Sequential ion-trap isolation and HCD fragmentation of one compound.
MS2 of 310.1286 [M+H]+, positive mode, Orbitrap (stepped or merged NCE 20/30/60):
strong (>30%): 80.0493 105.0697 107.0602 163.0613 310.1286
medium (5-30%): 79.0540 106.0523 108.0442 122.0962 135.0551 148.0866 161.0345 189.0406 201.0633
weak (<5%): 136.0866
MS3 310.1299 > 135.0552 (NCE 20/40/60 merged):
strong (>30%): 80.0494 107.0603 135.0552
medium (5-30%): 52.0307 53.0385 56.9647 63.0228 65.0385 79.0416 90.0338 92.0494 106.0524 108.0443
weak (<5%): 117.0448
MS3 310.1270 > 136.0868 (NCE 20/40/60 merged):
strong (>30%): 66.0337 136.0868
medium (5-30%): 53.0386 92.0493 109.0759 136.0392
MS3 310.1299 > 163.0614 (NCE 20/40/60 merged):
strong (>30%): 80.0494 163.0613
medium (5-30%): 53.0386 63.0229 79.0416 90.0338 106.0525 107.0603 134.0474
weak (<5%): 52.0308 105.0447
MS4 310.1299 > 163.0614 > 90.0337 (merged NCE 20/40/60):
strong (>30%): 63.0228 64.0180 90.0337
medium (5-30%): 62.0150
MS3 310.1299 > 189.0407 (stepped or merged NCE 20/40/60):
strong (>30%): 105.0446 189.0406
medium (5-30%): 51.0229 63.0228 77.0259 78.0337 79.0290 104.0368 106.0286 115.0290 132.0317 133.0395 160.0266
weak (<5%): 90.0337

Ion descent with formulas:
C16H16N5O2+ -(C9H9NO)-> C7H7N4O+
C16H16N5O2+ -(C8H11N)-> C8H5N4O2+
formula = C16H15N5O2
smiles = O=C(NCCc1ccccc1)Nc1ccc2[nH]nnc(=O)c2c1
